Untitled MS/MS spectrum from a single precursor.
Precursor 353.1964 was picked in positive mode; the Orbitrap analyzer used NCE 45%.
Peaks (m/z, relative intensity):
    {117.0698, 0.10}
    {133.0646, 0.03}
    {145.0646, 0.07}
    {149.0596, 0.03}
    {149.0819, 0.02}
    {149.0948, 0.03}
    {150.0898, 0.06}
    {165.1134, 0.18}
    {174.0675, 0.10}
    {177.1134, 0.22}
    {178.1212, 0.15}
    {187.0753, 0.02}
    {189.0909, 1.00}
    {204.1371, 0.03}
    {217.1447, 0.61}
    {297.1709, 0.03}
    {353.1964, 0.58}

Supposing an [M+H]+ ion, M works out to 353.1964 - 1.0073 = 352.1891 Da.
21 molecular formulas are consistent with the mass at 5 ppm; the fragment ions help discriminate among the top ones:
C10H22F2N10O2 -1.1 ppm, 83%
C20H24N4O2 -2.3 ppm, 100%
C11H26FN8O2P -2.6 ppm, 83%
C13H24N10S -4.2 ppm, 95%
C13H24N10S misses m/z 145.0646; C20H24N4O2 gets it as C10H9O+.
On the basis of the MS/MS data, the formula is C20H24N4O2 (-2.3 ppm; 11 rings and double bonds).
Fragment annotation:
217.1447 C12H17N4+, loss of C8H8O2
189.0909 C12H13O2+, loss of C8H12N4
178.1212 C9H14N4+, loss of C11H11O2
177.1134 C9H13N4+, loss of C11H12O2
165.1134 C8H13N4+, loss of C12H12O2
Rough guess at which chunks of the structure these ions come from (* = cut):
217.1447 *C1CCCN1c1cc(N2CCCC2)ncn1
189.0909 *CCCC(*)c1ccc2c(c1)OCCO2
178.1212 *CN(*)c1cc(N2CCCC2)ncn1
177.1134 *CN(*)c1cc(N2CCCC2)ncn1
Annotation: c1nc(N2CCCC2)cc(N2CCCC2c2ccc3c(c2)OCCO3)n1, C20H24N4O2
Spatial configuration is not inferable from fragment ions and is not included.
